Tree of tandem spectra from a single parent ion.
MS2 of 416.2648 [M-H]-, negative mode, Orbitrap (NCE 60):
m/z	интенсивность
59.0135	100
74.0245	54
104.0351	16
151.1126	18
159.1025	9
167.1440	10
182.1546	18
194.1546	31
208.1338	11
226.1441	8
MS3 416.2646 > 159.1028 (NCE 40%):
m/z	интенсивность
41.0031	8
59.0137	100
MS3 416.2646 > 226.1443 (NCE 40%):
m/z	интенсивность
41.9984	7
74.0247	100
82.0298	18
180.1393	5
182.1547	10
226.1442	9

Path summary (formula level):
C21H38NO7- -(C13H23NO4)-> C8H15O3-
C21H38NO7- -(C9H18O4)-> C12H20NO3-
Q: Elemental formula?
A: C21H39NO7
Q: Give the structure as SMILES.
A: CC(C)CCCCC(CC(=O)NC(CO)C(=O)O)OC(=O)CC(O)CCC(C)C
